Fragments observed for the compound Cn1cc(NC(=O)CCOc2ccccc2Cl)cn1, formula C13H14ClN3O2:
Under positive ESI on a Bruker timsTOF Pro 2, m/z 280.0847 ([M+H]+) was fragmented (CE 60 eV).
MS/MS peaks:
intense [over 30%]: 77.0386, 96.0558, 111.0000, 124.0510 | moderate [5 to 30%]: 69.0449, 74.0149, 75.0230, 81.0447, 82.0521, 83.0606, 95.0605, 109.0756, 113.0150 | faint [up to 5%]: 70.0526, 71.0598, 97.0396, 98.0712, 152.0811
CCS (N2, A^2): 165.2
